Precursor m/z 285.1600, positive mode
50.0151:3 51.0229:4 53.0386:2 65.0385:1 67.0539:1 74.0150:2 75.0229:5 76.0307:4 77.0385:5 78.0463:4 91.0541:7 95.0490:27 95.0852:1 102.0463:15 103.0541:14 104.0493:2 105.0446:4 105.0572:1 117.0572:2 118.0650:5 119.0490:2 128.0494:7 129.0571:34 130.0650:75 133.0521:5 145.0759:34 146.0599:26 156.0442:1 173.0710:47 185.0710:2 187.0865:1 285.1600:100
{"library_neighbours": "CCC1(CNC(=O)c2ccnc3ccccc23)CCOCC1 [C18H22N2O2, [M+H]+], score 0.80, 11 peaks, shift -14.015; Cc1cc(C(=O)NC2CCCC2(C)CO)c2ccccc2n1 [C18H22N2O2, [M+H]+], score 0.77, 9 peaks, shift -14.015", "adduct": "[M+H]+", "neutral_mass": "284.1525", "candidate_formulas": "C17H20N2O2 (+0.9 ppm), C7H18F2N8O2 (+2.3 ppm), C14H21FN2O3 (-3.2 ppm); 12 CHNOPSFCl formulas within 5 ppm", "formula": "C17H20N2O2", "fragments": "173.0710 C10H9N2O+, 130.0650 C9H8N+, 129.0571 C9H7N+", "smiles": "N(CC1(CO)CCCC1)C(=O)c1ccnc2ccccc12", "instrument": "Orbitrap ID-X, MSn scans merged into one pseudo-MS2", "collision_energy": "stepped or merged NCE 20/40/60"}
